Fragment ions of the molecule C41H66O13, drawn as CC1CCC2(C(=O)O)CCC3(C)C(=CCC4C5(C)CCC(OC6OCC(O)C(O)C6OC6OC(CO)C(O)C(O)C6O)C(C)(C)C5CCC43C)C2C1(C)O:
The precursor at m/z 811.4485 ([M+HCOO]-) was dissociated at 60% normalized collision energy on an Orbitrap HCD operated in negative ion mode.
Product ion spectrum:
59.0132 547 C2H3O2-
71.0132 999 C3H3O2-
73.0288 356 C3H5O2-
83.0132 262 C4H3O2-
85.0288 681 C4H5O2-
89.0238 183 C3H5O3-
101.0237 776 C4H5O3-
113.0237 361 C5H5O3-
